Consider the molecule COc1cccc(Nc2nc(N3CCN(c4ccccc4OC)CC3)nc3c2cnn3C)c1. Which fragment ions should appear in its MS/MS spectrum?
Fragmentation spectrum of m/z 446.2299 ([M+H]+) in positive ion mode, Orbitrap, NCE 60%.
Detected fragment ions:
{118.0645 | 0.06 <C8H8N+>; 120.0438 | 0.11 <C7H6NO+>; 121.0515 | 0.07; 150.0910 | 0.06 <C9H12NO+>; 253.1190 | 0.08 <C13H13N6+>; 254.1027 | 0.23 <C13H12N5O+>; 254.1283 | 0.07; 281.1145 | 0.25 <C14H13N6O+>; 282.1222 | 0.24; 297.1457 | 1.00 <C15H17N6O+>; 308.1375 | 0.05; 323.1614 | 0.14 <C17H19N6O+>}
